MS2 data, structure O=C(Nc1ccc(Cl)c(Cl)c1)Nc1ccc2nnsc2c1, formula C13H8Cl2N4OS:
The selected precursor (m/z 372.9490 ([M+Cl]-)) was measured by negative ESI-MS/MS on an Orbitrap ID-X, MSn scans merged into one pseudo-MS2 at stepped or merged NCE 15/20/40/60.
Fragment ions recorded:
Intense: 122.0067 150.0127 [C6H4N3S-] 304.9121 336.9707 [C13H7Cl2N4OS-].
